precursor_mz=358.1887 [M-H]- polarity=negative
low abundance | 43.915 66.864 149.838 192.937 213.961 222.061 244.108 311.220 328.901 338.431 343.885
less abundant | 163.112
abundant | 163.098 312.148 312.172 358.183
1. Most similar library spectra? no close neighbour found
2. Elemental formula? C18H25N5O3
3. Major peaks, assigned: 312.148 C16H18N5O2-, 163.098 C8H11N4-
4. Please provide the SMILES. COc1ccccc1CN(C)C(=O)CN1CC(OC)C(c2c[nH]nn2)C1
5. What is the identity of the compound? 2-[(3S,4S)-3-methoxy-4-(1H-1,2,3-triazol-4-yl)pyrrolidin-1-yl]-N-[(2-methoxyphenyl)methyl]-N-methylacetamide
6. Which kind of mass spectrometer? Bruker timsTOF Pro 2
7. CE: 20/40/60 eV combined
8. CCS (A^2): 193.1
